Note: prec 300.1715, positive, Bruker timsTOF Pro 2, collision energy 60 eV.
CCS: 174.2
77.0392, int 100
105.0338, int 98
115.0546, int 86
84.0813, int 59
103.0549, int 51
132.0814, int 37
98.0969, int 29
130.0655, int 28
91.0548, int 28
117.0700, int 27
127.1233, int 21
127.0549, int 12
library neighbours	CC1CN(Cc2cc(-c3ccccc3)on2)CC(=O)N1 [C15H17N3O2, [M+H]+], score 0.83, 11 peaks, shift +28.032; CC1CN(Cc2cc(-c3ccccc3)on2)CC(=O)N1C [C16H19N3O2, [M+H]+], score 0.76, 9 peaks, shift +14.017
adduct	[M+H]+
formula	C17H21N3O2
fragments	132.0814 C9H10N+; 84.0813 C5H10N+; 77.0392 C6H5+
rdbe	9
smiles	CC(C)C1C(=O)NCCN1Cc1cc(-c2ccccc2)on1
